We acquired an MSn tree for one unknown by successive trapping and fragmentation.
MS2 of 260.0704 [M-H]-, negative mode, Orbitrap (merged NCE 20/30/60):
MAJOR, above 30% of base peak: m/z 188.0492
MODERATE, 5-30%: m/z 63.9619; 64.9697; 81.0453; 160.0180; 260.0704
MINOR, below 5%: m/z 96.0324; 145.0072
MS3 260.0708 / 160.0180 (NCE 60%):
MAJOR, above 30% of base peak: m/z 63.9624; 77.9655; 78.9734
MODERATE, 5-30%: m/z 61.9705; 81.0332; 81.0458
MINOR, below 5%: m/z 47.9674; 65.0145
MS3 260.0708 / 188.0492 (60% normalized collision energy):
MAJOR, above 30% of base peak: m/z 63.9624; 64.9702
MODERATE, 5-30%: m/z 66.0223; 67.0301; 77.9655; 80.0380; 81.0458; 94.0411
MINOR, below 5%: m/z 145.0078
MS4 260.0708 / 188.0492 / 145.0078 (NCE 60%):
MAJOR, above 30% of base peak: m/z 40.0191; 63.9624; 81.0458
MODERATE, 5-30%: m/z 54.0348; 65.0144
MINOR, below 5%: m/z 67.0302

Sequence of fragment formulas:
C9H14N3O4S-, minus C5H8O2 gives C4H6N3O2S-
C9H14N3O4S-, minus C3H4O2 gives C6H10N3O2S-, minus C2H5N gives C4H5N2O2S-
Based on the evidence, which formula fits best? C9H15N3O4S
Write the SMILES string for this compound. CCN(CCC(=O)O)S(=O)(=O)c1cn(C)cn1
